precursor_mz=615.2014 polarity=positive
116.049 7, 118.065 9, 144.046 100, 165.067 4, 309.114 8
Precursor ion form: [2M+H]+
What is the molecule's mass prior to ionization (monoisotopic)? 307.0957
What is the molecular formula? C17H13N3O3
Count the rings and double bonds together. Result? 13
Molecular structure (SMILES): Cn1c(=O)oc2cc(NC(=O)c3ccc4cc[nH]c4c3)ccc21
Instrument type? Bruker timsTOF Pro 2
Energy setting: 60 eV
CCS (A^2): 280.1
